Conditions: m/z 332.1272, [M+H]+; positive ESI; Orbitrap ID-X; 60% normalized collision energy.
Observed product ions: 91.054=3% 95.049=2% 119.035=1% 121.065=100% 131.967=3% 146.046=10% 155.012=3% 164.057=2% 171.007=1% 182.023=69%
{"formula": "C16H18ClN5O", "groups": "methoxy, aniline nitrogen, benzene ring, imidazole, pyrimidine, aryl chloride", "smiles": "COc1ccc(CNc2nc(Cl)nc3c2ncn3C(C)C)cc1"}
